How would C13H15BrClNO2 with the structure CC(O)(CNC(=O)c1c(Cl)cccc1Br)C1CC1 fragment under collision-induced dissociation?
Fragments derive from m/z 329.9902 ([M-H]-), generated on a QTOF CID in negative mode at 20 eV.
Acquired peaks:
  (78.9190,1.00) Br-
  (140.0719,0.38) C7H10NO2-
  (188.9117,0.18) C6H3BrCl-
Ion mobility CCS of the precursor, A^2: 163.5
